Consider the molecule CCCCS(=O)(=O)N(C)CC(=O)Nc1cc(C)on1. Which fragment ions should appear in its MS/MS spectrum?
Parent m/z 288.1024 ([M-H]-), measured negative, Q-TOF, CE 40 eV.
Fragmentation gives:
mz,intensity
168.078,449
153.054,291
138.067,30
126.066,24
121.033,72
112.052,632
109.041,23
97.042,999
96.033,111
63.963,110
Collision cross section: 166.1
